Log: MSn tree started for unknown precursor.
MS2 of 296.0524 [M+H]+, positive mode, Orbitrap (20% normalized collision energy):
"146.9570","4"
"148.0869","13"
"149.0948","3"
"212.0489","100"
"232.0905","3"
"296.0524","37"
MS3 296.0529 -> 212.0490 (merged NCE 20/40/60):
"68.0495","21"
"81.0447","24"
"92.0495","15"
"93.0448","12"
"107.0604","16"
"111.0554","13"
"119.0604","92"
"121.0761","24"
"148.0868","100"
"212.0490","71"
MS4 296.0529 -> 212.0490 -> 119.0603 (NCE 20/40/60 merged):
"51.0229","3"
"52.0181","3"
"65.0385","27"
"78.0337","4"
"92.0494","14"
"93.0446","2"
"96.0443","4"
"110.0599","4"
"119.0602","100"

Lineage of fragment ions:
C12H14N3O2S2+ -(C4H4S)-> C8H10N3O2S+ -(CH3NO2S)-> C7H7N2+
Anyone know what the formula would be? C12H13N3O2S2. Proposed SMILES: O=S(=O)(c1cccs1)N1CCC(c2cnccn2)C1.
